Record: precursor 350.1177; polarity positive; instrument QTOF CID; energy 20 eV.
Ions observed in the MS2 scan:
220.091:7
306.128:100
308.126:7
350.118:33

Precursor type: [M+H]+
Formulas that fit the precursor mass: C16H17ClFN5O (-0.4 ppm), C16H19N3O4S (+2.3 ppm), C11H25FNO6PS (-5.7 ppm); 87 CHNOPSFCl formulas within 10 ppm
Formula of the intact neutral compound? C16H19N3O4S
Which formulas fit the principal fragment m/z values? 306.128 C15H20N3O2S+, 220.091 C11H14N3S+
Output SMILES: c12cc(NC(=O)C(C)(OC)C(=O)O)ccc1nc(N1CCCC1)s2
